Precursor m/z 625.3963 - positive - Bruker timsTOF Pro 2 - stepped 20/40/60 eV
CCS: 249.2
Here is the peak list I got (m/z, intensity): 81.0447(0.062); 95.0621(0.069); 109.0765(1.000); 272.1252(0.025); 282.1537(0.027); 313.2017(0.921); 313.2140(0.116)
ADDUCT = [2M+H]+
NEUTRAL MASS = 312.1950
PRECURSOR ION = C36H49N8O2+
FRAGMENTS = 313.2017 C18H25N4O+, 109.0765 C6H9N2+, 95.0621 C5H7N2+
FORMULA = C18H24N4O
RDBE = 9
GROUPS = lactam, secondary amine, benzene ring, pyrazole
SMILES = N1(C)C(=O)CC(CNCc2ccnn2CC)C1c1ccccc1
NAME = 4-({[(1-ethyl-1H-pyrazol-5-yl)methyl]amino}methyl)-1-methyl-5-phenylpyrrolidin-2-one
